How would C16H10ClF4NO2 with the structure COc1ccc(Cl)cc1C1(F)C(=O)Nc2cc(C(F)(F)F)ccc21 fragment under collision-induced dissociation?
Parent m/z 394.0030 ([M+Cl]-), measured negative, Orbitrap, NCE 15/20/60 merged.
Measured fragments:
dominant (>30%)	358.0244
intermediate (5-30%)	41.9981 [CNO-] / 322.9950
minor (<5%)	307.0013 [C15H5ClF3NO-]
